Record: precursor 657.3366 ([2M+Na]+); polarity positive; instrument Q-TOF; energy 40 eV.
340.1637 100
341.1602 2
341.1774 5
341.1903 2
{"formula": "C17H23N3O3"}
